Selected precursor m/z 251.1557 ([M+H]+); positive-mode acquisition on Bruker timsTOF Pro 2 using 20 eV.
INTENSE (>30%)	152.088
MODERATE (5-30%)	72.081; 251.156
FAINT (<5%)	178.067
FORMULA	C14H19FN2O
GROUPS	amide; primary amine; benzene ring; aryl fluoride
SMILES	CC(C)C(N)C(=O)N1CCc2c(F)cccc2C1
